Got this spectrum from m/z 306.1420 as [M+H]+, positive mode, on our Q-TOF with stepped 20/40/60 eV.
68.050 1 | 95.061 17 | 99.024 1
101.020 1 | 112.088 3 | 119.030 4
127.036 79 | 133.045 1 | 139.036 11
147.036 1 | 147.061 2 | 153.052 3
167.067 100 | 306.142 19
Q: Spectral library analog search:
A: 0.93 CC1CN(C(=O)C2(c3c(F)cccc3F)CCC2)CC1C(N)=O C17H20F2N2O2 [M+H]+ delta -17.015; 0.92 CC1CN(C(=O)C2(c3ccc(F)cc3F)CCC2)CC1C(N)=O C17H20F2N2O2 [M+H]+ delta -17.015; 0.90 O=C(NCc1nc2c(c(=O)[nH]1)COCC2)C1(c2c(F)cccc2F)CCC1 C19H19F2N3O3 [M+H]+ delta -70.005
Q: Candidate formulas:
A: C16H17F2N3O (+2.5 ppm), C10H19N5O6 (+3.9 ppm), C16H20FN3S (-4.8 ppm), C10H19F4N3O3 (-5.0 ppm), C19H16FN3 (+6.2 ppm); 25 CHNOPSFCl formulas within 10 ppm
Q: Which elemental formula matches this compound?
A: C16H17F2N3O
Q: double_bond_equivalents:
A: 9
Q: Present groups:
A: amide, benzene ring, pyrazole, aryl fluoride
Q: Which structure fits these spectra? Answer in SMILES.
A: c1(F)cccc(F)c1C1(C(=O)NCCc2cn[nH]c2)CCC1
